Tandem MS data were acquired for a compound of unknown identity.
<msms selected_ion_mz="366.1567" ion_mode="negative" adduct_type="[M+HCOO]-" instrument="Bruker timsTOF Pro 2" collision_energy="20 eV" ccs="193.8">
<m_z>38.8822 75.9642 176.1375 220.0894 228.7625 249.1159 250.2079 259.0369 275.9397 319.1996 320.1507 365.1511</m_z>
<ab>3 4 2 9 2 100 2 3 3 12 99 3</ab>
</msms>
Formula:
C18H19N5O
Q: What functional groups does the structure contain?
urea, benzene ring, pyridine, pyrazole
Any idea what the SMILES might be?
CCNC(=O)NCc1cn(-c2ccccc2)nc1-c1ccncc1
Which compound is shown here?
3-ethyl-1-{[1-phenyl-3-(pyridin-4-yl)-1H-pyrazol-4-yl]methyl}urea
